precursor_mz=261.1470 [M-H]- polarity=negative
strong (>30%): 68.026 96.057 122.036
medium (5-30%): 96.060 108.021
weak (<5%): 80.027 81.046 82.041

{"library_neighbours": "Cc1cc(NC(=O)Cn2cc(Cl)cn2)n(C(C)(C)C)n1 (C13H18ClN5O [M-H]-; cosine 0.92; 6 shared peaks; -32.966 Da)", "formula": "C12H18N6O", "groups": "amide, pyrazole", "smiles": "Cc1cc(NC(=O)Cn2cncn2)n(C(C)(C)C)n1", "instrument": "Bruker timsTOF Pro 2", "collision_energy": "60 eV", "ccs": "164.9"}
